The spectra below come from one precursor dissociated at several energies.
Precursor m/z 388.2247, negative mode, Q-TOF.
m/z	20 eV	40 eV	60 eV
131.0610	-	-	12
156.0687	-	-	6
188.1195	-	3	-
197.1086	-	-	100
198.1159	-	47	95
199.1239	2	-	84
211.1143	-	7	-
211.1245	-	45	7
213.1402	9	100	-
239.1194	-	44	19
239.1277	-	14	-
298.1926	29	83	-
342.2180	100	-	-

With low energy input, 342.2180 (C20H28N3O2-) is the prominent product ion; with high energy input, 197.1086 (C13H13N2-) is.
{"adduct": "[M+HCOO]-", "fragments": "342.2180 C20H28N3O2-; 298.1926 C18H24N3O-; 239.1194 C15H15N2O-; 213.1402 C14H17N2-; 211.1245 C14H15N2-; 199.1239 C13H15N2-; 197.1086 C13H13N2-; 131.0610 C8H7N2-", "formula": "C20H29N3O2", "smiles": "CCN(CC(C)O)C(=O)Cn1c(C2CCCCC2)nc2ccccc21"}
